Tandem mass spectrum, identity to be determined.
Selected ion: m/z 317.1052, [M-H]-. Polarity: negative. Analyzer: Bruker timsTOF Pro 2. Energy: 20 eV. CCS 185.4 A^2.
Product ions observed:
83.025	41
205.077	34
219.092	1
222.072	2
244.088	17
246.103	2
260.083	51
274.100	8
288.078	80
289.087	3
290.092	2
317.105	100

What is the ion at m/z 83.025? C3H3N2O-. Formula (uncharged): C18H14N4O2. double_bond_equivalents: 14. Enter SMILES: O=C1CN(C(=O)c2cc(-c3cccnc3)nc3ccccc23)CN1. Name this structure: 1-[2-(pyridin-3-yl)quinoline-4-carbonyl]imidazolidin-4-one.
